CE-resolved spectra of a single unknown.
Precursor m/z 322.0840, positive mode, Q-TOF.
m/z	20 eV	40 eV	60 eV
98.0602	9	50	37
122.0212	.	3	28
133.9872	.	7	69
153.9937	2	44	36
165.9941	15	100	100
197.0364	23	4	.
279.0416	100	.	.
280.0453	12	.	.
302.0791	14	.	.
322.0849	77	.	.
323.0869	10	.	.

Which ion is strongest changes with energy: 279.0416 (C10H10F3N2O2S+) at the low end, 165.9941 (C5H3F3NS+) at the high end.
adduct: [M+H]+
fragments: 302.0791 C12H14F2N3O2S+; 279.0416 C10H10F3N2O2S+; 197.0364 C6H8F3N2S+; 165.9941 C5H3F3NS+; 153.9937 C4H3F3NS+; 133.9872 C4H2F2NS+; 98.0602 C5H8NO+
formula: C12H14F3N3O2S
smiles: CN1CC(C(=O)N(C)Cc2nc(C(F)(F)F)cs2)CC1=O
